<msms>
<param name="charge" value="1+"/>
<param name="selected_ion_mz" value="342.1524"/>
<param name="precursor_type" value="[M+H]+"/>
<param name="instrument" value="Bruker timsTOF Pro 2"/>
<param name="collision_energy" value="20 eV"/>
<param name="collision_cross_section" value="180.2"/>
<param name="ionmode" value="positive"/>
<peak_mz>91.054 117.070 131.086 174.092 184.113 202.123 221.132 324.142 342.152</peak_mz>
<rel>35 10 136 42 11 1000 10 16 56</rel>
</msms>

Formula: C20H23NO2S. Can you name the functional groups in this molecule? amide; benzene ring. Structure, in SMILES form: O=C(NCCS(=O)Cc1ccccc1)C1(c2ccccc2)CCC1.
